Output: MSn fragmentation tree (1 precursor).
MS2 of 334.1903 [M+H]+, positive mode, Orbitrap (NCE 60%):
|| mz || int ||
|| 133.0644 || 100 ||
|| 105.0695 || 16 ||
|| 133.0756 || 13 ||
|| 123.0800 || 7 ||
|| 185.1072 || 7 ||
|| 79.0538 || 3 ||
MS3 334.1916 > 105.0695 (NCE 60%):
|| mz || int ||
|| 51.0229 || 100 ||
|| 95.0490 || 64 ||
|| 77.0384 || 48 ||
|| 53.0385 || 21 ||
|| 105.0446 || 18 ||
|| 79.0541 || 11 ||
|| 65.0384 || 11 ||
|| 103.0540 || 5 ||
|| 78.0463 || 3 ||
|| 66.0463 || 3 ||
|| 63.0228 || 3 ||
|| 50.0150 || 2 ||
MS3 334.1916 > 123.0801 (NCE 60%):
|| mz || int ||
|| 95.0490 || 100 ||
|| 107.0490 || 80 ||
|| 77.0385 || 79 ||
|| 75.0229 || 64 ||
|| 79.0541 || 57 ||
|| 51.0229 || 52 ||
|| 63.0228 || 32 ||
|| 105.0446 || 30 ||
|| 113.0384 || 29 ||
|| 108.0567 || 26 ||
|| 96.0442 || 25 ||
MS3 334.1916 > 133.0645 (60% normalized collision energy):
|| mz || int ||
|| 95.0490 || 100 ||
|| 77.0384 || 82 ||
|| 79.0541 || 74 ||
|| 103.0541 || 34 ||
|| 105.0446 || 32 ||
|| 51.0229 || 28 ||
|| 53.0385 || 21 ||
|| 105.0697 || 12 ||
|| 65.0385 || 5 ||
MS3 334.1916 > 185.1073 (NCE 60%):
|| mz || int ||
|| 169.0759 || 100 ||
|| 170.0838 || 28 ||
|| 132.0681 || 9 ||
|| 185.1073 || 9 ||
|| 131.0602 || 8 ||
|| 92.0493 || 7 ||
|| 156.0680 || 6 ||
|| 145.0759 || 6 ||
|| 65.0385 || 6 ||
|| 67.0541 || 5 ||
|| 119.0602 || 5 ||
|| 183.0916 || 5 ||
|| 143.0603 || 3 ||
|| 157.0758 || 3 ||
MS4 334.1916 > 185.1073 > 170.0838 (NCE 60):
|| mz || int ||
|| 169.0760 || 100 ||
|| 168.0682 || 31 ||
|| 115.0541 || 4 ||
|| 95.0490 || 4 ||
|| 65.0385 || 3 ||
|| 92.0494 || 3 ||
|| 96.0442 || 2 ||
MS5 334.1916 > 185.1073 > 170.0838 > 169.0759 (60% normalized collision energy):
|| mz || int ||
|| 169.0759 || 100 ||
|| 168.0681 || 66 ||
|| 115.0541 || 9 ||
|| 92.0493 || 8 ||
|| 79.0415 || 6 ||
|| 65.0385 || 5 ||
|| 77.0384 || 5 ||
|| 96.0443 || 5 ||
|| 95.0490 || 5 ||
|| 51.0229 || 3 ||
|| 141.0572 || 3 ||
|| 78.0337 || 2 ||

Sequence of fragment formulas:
C21H24N3O+ -(C13H15N3O)-> C8H9+
C21H24N3O+ -(C12H15N3)-> C9H9O+
C21H24N3O+ -(C9H11NO)-> C12H13N2+ -(CH3)-> C11H10N2+ -(H)-> C11H9N2+
Proposed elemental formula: C21H23N3O
Elucidated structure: Cc1ccc(C(=O)N2CCCC(c3nc4ccccc4[nH]3)C2)cc1C
